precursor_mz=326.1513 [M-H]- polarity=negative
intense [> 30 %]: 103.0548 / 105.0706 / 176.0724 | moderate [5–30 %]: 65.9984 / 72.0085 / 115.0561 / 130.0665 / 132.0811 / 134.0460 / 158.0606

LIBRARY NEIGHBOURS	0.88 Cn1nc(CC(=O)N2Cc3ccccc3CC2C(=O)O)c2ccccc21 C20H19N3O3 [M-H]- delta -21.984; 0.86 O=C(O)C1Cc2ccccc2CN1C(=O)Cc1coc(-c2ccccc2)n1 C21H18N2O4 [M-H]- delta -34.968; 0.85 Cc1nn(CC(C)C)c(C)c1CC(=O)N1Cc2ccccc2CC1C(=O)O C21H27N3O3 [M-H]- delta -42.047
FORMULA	C18H21N3O3
FRAGMENTS	176.0724 C10H10NO2-, 158.0606 C10H8NO-, 132.0811 C9H10N-, 130.0665 C9H8N-, 115.0561 C9H7-, 105.0706 C8H9-, 103.0548 C8H7-, 72.0085 C2H2NO2-
SMILES	Cc1nn(C)c(C)c1CC(=O)N1Cc2ccccc2CC1C(=O)O
NAME	2-[2-(1,3,5-trimethyl-1H-pyrazol-4-yl)acetyl]-1,2,3,4-tetrahydroisoquinoline-3-carboxylic acid
INSTRUMENT	Bruker timsTOF Pro 2
COLLISION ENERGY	60 eV
CCS	182.8
